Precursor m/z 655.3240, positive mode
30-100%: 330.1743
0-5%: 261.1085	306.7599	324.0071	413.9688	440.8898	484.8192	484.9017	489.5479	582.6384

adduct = [2M+H]+
neutral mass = 327.1583
formula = C18H21N3O3
instrument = Bruker timsTOF Pro 2
collision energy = 20 eV
ccs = 262.1
